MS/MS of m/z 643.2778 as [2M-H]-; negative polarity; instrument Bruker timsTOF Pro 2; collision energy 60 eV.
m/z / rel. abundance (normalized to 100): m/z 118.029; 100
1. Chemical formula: C18H18N4O2
2. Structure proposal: C1Cc2cn[nH]c2C(C(=O)N2CC(Oc3ccc(C#N)cc3)C2)C1
